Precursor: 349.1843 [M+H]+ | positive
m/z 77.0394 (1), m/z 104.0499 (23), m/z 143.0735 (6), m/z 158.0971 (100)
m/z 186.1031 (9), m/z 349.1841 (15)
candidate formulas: C15H23F3N4O2 (-0.8 ppm), C18H22F2N4O (+2.5 ppm), C8H20F4N10O (+3.6 ppm); 42 CHNOPSFCl formulas within 10 ppm
formula: C18H22F2N4O
fragments: 186.1031 C11H12N3+; 158.0971 C8H13FNO+
groups: amide, benzene ring
name: 3,3-difluoro-N-[2-(1-phenyl-1H-1,2,3-triazol-4-yl)propan-2-yl]cyclohexane-1-carboxamide
smiles: CC(C)(NC(=O)C1CCCC(F)(F)C1)c1cn(-c2ccccc2)nn1
instrument: Bruker timsTOF Pro 2
collision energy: 20 eV
ccs: 185.7
